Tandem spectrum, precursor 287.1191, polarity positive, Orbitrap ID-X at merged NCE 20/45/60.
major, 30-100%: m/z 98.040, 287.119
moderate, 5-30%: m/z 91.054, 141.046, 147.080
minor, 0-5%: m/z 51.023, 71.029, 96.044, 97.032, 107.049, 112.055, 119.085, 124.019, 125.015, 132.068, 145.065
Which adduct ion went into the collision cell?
[M+H]+
So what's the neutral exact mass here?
286.1118
Ion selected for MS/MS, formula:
C16H16FN2O2+
Annotated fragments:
147.080 C10H11O+, 141.046 C6H6FN2O+, 107.049 C7H7O+, 98.040 C5H5FN+, 91.054 C7H7+
Chemical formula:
C16H15FN2O2
In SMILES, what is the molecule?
O=C(NC1CCc2ccccc2OC1)c1ccncc1F
